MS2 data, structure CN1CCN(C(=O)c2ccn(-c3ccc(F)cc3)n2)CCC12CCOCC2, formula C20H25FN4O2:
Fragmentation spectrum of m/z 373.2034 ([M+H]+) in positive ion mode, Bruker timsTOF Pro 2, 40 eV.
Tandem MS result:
# High
232.089 [C12H11FN3O+] 246.104 [C13H13FN3O+]
# Mid
188.062 [C10H7FN3+] 189.046 [C10H6FN2O+]
# Low
312.151 [C18H19FN3O+] 342.162 [C19H21FN3O2+]
Ion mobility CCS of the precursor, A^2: 186.4
